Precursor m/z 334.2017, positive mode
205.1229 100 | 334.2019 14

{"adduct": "[M+H]+", "formula": "C19H27NO4", "rdbe": "7", "groups": "amide; alcohol; methoxy; benzene ring; piperidine", "smiles": "COc1ccc(C2(C(=O)N3CCC(O)CC3)CCCC2)cc1OC", "instrument": "Bruker timsTOF Pro 2", "collision_energy": "20 eV", "ccs": "179.9"}
